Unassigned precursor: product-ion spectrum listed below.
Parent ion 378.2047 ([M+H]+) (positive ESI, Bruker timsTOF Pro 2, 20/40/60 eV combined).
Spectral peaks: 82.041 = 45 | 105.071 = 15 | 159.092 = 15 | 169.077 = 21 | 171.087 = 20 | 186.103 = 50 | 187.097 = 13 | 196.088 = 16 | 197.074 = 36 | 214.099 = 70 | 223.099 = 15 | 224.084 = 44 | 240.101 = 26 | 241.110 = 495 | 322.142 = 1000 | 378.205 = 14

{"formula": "C20H23N7O", "smiles": "n1(-c2cc(C)cc(C)c2)ncc2c(=O)n(Cc3ncnn3C(C)(C)C)cnc21", "name": "5-[(1-tert-butyl-1H-1,2,4-triazol-5-yl)methyl]-1-(3,5-dimethylphenyl)-1H,4H,5H-pyrazolo[3,4-d]pyrimidin-4-one"}
